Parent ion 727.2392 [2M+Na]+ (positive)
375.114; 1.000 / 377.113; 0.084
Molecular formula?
C20H20N2O2S
Instrument:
Bruker timsTOF Pro 2
CE:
20 eV
CCS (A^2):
271.1
